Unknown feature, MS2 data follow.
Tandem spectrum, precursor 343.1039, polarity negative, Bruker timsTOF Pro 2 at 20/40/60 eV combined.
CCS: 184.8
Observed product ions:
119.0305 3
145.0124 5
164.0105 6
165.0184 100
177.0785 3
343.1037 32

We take [M-H]-, so the intact neutral weighs 343.1039 + 1.0073 = 344.1112 Da.
Considering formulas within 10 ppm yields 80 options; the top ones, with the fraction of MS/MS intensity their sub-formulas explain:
C11H17ClN8O3 -0.1 ppm, 100%
C10H17N8O4P +0.4 ppm, 100%
C17H17FN4OS +1.4 ppm, 100%
C12H12N10O3 +5.2 ppm, 100%
Product-ion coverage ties C17H17FN4OS with C12H12N10O3; formula assigned as C17H17FN4OS (+1.4 ppm, RDBE 11).
Subformula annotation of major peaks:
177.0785 C8H9N4O-, loss of C9H7FS
165.0184 C9H6FS-, loss of C8H10N4O
164.0105 C9H5FS-, loss of C8H11N4O
Compound: Cc1c(C(=O)NC2CCc3nnc(C)n3C2)sc2cccc(F)c12; Formula: C17H17FN4OS
